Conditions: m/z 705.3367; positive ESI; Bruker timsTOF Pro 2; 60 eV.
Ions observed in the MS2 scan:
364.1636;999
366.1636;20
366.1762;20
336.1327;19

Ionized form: [2M+Na]+
So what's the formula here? C19H23N3O3
Molecule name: 4-(1-benzylcyclobutanecarbonyl)-2-(5-methyl-1,3,4-oxadiazol-2-yl)morpholine
Structure, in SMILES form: Cc1nnc(C2CN(C(=O)C3(Cc4ccccc4)CCC3)CCO2)o1
